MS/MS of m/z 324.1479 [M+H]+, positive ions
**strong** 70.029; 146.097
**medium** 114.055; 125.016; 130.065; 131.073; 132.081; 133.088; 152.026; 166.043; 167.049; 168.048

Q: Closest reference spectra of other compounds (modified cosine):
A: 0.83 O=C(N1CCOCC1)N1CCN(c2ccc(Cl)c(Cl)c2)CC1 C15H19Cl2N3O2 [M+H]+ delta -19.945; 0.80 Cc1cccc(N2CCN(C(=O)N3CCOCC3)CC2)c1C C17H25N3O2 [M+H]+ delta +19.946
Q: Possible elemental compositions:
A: C16H22ClN3O2 (+1.8 ppm), C14H21N5O2S (-3.0 ppm), C15H27Cl2NO2 (-3.9 ppm); 35 CHNOPSFCl formulas within 10 ppm
Q: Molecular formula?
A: C16H22ClN3O2
Q: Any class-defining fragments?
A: 125.016 = chlorobenzyl
Q: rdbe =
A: 7
Q: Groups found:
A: aniline nitrogen, urea, benzene ring, piperazine, morpholine, aryl chloride
Q: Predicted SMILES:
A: Cc1ccc(N2CCN(C(=O)N3CCOCC3)CC2)cc1Cl
Q: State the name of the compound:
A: 4-[4-(3-chloro-4-methylphenyl)piperazine-1-carbonyl]morpholine
Q: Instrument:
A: Bruker timsTOF Pro 2
Q: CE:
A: 60 eV
Q: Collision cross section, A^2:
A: 176.9
